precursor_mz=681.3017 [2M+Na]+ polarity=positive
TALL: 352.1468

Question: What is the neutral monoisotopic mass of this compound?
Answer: 329.1562
Question: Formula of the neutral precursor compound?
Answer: C18H23N3OS
Question: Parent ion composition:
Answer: C36H46N6NaO2S2+
Question: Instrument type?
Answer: Bruker timsTOF Pro 2
Question: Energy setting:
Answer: 20 eV
Question: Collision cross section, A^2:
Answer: 259.5
